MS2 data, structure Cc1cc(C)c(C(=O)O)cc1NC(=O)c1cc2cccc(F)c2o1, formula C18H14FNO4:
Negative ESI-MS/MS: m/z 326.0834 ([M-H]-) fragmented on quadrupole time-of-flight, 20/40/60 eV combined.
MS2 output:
m/e: 115.019; 135.026; 146.062; 190.051; 282.093; 326.084
I(rel): 17; 100; 33; 93; 6; 62
assignment: C8H3O-; C8H4FO-; C9H8NO-; C10H8NO3-; C17H13FNO2-; C18H13FNO4-
CCS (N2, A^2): 177.9
